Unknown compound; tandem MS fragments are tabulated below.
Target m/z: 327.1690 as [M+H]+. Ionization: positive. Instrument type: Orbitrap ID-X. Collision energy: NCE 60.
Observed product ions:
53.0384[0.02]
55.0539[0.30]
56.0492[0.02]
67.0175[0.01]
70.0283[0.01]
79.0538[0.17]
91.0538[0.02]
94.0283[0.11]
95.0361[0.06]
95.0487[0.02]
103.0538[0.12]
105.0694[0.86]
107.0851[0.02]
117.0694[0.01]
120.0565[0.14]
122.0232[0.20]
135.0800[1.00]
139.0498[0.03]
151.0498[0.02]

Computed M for [M+H]+: 327.1690 - 1.0073 = 326.1617
Candidate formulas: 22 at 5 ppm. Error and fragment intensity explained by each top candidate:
C12H19FN8O2 +0.7 ppm, 100%
C13H23N6O2P -0.9 ppm, 100%
C14H23ClN6O -1.4 ppm, 93%
C19H22N2O3 -4.0 ppm, 100%
C15H18N8O +4.2 ppm, 92%
Equal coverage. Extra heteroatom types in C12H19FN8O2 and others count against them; C19H22N2O3 stands (-4.0 ppm, RDBE 10).
Formulas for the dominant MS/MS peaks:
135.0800 C9H11O+, loss of C10H12N2O2
122.0232 C6H4NO2+, loss of C13H19NO
120.0565 C8H8O+, loss of C11H15N2O2
105.0694 C8H9+, loss of C11H14N2O3
103.0538 C8H7+, loss of C11H16N2O3
95.0361 C5H5NO+, loss of C14H18NO2
94.0283 C5H4NO+, loss of C14H19NO2
79.0538 C6H7+, loss of C13H16N2O3
55.0539 C4H7+, loss of C15H16N2O3
Parts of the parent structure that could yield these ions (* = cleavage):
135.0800 *CCc1ccccc1OC
122.0232 *Oc1cc(C(*)=O)ccn1
120.0565 *Cc1ccccc1OC
105.0694 *CCc1ccccc1*
With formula C19H22N2O3, the structure that explains the spectrum is c1(CCNC(=O)c2ccnc(OCC3CC3)c2)ccccc1OC.
